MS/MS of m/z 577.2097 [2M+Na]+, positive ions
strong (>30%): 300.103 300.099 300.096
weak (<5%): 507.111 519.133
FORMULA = C10H19N3O4S
INSTRUMENT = Bruker timsTOF Pro 2
COLLISION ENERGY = 20 eV
CCS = 222.8
